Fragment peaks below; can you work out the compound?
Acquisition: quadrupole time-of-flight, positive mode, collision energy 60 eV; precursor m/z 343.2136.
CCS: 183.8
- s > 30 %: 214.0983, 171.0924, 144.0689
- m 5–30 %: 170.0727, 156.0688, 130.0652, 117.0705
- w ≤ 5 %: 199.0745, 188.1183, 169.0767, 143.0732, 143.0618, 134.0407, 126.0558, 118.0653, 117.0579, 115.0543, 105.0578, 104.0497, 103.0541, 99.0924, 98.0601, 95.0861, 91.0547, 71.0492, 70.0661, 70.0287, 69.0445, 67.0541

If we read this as [M+H]+, the neutral should be 343.2136 - 1.0073 = 342.2063 Da.
Q: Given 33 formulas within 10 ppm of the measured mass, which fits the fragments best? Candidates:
C10H28FN8O2P +1.9 ppm, 80%
C19H26N4O2 +2.2 ppm, 99%
C9H24F2N10O2 +3.4 ppm, 58%
C24H26N2 -9.6 ppm, 74%
In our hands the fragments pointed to C19H26N4O2: +2.2 ppm, RDBE 9.
Candidate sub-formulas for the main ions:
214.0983 C12H12N3O+, loss of C7H15NO
171.0924 C11H11N2+, loss of C8H16N2O2
170.0727 C10H8N3+, loss of C9H19NO2
156.0688 C10H8N2+, loss of C9H19N2O2
144.0689 C9H8N2+, loss of C10H19N2O2
130.0652 C9H8N+, loss of C10H19N3O2
99.0924 C5H11N2+, loss of C14H16N2O2
Answer: 1-{1-[3-(1H-imidazol-1-yl)phenyl]ethyl}-3-[1-(oxolan-2-yl)propan-2-yl]urea; C19H26N4O2; CC(CC1CCCO1)NC(=O)NC(C)c1cccc(-n2ccnc2)c1
